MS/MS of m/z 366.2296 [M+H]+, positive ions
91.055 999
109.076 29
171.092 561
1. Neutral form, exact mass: 365.2216
2. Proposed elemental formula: C21H27N5O
3. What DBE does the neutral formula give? 11
4. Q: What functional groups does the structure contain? secondary amine; benzene ring; pyrazole
5. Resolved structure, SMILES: CCn1cc(C2OCCCC2NCc2cnn(Cc3ccccc3)c2)cn1
6. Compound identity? (2R,3S)-N-[(1-benzyl-1H-pyrazol-4-yl)methyl]-2-(1-ethyl-1H-pyrazol-4-yl)oxan-3-amine
7. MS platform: Bruker timsTOF Pro 2
8. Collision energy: 40 eV
9. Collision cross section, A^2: 190.2
